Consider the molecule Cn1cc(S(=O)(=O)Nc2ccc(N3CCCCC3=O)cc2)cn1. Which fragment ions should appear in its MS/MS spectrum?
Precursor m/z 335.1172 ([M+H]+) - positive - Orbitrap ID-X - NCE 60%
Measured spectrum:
82.0649;1.00
55.0541;0.33
190.1101;0.20
161.1073;0.15
189.1023;0.14
108.0441;0.11
146.0962;0.11
147.0915;0.08
175.0866;0.07
162.1151;0.06
131.0727;0.05
134.0837;0.05
145.0757;0.05
118.0650;0.05
135.0915;0.05
133.0758;0.04
81.0332;0.04
144.0805;0.03
163.0993;0.03
119.0602;0.03
